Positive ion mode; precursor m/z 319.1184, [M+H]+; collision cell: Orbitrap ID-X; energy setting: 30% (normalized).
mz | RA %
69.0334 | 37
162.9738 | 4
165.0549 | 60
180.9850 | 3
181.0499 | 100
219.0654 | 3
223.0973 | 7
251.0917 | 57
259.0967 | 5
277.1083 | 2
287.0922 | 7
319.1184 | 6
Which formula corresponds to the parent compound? C17H18O6. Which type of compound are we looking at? Organoheterocyclic compounds > Benzofurans. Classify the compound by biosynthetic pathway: Polyketides; Aromatic polyketides. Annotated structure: COC1=CC(=O)CC(C)C12Oc1cc(OC)cc(OC)c1C2=O. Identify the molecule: Dechlorogriseofulvin. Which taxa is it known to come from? Penicillium griseofulvum, Penicillium spinulosum, Penicillium sclerotigenum, among others.
